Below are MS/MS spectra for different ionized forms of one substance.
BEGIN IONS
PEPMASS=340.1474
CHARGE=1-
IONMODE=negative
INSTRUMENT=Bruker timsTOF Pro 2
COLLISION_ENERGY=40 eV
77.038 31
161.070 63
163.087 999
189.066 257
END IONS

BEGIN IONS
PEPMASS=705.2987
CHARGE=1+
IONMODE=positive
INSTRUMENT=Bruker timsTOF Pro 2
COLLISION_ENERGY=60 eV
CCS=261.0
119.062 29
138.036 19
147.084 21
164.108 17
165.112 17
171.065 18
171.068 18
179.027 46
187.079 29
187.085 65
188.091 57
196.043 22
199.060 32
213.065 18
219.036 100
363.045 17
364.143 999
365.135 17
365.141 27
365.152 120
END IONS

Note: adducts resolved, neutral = 341.1547 from 340.1474 as [M-H]-; 341.1547 from 705.2987 as [2M+Na]+.
{"formula": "C19H20FN3O2", "fragments": "from the [M-H]- precursor, 189.066 C10H9N2O2-; 163.087 C9H11N2O-; 161.070 C9H9N2O-; 77.038 C6H5-", "smiles": "O=C(CNC(=O)NC1CC1c1cccc(F)c1)NCc1ccccc1"}
